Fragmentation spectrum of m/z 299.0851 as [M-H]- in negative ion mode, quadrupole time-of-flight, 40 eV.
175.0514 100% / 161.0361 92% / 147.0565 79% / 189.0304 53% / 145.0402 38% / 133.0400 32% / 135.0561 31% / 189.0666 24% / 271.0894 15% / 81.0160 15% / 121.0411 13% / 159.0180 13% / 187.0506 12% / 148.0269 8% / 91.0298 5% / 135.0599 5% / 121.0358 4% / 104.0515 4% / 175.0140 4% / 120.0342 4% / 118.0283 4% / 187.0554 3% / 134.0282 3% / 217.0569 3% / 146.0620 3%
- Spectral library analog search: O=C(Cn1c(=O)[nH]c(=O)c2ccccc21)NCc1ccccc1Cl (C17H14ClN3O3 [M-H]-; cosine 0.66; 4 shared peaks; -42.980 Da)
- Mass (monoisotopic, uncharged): 300.0922
- Possible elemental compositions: C13H14F2N2O4 (+0.7 ppm), C15H18ClFO3 (-1.6 ppm), C12H17F4O2P (+7.2 ppm), C13H14F6O (-8.4 ppm), C14H21O3PS (-8.4 ppm); 49 CHNOPSFCl formulas within 10 ppm
- Which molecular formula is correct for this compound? C13H14F2N2O4
- Exercise: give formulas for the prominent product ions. 189.0304 C9H5N2O3-; 175.0514 C9H7N2O2-; 161.0361 C8H5N2O2-; 147.0565 C8H7N2O-; 145.0402 C8H5N2O-
- Putative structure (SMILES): O=C(CCOCC(F)F)Nc1ccc2c(c1)OCC(=O)N2
